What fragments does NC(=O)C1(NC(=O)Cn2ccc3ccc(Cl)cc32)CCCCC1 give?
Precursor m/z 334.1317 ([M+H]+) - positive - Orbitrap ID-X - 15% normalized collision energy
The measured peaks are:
69.044 (5, C3H5N2+), 164.026 (5, C9H7ClN+), 289.110 (100, C16H18ClN2O+), 317.105 (8, C17H18ClN2O2+)
